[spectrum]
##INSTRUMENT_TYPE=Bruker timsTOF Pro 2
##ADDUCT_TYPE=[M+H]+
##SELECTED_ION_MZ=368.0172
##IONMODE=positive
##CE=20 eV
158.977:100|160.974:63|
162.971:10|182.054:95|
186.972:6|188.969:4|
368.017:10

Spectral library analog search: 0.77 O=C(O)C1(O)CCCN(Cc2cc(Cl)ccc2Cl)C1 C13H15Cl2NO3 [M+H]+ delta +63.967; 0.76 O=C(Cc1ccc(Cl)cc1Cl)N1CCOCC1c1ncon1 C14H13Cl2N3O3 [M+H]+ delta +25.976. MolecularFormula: C13H10Cl2F3N3O2. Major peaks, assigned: 186.972 C8H5Cl2O+. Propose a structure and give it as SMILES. CN(Cc1nc(C(F)(F)F)no1)C(=O)Cc1c(Cl)cccc1Cl. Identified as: 2-(2,6-dichlorophenyl)-N-methyl-N-{[3-(trifluoromethyl)-1,2,4-oxadiazol-5-yl]methyl}acetamide.
